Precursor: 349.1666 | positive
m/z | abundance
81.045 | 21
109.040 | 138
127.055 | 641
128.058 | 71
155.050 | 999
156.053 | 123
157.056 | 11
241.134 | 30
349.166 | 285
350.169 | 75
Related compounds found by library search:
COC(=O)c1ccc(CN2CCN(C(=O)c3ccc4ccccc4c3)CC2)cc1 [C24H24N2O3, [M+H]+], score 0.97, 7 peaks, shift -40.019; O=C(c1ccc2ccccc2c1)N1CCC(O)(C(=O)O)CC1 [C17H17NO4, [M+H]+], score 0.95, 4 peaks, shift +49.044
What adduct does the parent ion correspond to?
[M+H]+
Molecule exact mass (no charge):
348.1586
Assigned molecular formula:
C20H20N4O2
Structural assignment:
Cc1nc(C(=O)N2CCN(C(=O)c3cccc4ccccc34)CC2)c[nH]1
MS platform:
Bruker timsTOF Pro 2
Collision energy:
20/40/60 eV combined
CCS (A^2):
183.6
